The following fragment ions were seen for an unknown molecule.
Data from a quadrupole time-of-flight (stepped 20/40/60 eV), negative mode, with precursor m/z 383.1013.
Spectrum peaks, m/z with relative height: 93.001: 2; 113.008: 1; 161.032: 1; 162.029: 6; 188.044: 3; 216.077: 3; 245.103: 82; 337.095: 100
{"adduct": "[M+HCOO]-", "precursor_ion": "C13H18F3N4O4S-", "neutral_losses": "CH2O2 (formic acid from the adduct) to 337.095", "formula": "C12H17F3N4O2S", "smiles": "CCS(=O)(=O)N1CCC(Nc2ccc(C(F)(F)F)nn2)CC1", "name": "N-[1-(ethanesulfonyl)piperidin-4-yl]-6-(trifluoromethyl)pyridazin-3-amine"}
